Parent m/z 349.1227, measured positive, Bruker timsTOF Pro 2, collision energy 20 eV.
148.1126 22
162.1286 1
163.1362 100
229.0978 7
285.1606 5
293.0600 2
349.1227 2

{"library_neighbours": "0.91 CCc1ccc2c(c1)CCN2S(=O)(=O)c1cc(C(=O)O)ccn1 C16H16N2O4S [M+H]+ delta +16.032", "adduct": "[M+H]+", "formula": "C17H20N2O4S", "name": "2-[(4-tert-butylphenyl)(methyl)sulfamoyl]pyridine-4-carboxylic acid", "smiles": "CN(c1ccc(C(C)(C)C)cc1)S(=O)(=O)c1cc(C(=O)O)ccn1"}
